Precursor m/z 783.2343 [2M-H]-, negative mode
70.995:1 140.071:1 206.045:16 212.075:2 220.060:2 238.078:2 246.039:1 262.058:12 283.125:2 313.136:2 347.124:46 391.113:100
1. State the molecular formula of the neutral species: C19H21FN2O4S
2. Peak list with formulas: 391.113 C19H20FN2O4S-; 347.124 C18H20FN2O2S-; 206.045 C11H9FNS-
3. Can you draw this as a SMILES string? Cc1nc(Cc2ccc(F)cc2)sc1C(=O)N(CC(=O)O)C1CCOCC1
4. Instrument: Bruker timsTOF Pro 2
5. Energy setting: 20/40/60 eV combined
6. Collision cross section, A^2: 268.5
